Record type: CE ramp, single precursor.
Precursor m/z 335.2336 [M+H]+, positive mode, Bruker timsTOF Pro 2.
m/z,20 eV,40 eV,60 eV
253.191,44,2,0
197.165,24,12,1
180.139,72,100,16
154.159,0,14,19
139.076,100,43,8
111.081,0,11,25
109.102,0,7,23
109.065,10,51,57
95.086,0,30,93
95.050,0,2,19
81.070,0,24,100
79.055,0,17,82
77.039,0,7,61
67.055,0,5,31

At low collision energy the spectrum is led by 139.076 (C8H11O2+); at high energy, 81.070 (C6H9+) takes over.
Fragments	253.191 C14H25N2O2+, 197.165 C11H21N2O+, 180.139 C11H18NO+, 154.159 C10H20N+, 139.076 C8H11O2+, 111.081 C7H11O+, 109.102 C8H13+, 109.065 C7H9O+
Formula	C19H30N2O3
Smiles	COCC(NC(=O)N1CCC(C2CCCC2)CC1)c1ccc(C)o1
